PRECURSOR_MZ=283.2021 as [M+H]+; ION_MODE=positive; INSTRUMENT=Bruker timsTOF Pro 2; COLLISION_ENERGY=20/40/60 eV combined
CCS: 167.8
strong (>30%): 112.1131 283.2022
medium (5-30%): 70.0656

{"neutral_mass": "282.1943", "diagnostic_ions": "70.0656 = pyrrolinium (proline/pyrrolidine immonium)", "formula": "C15H26N2O3", "groups": "carboxylic acid; amide; tertiary amine; piperidine; pyrrolidine", "smiles": "CC(C)N1CCCC1C(=O)N1CCC(CC(=O)O)CC1", "name": "2-{1-[1-(propan-2-yl)pyrrolidine-2-carbonyl]piperidin-4-yl}acetic acid"}
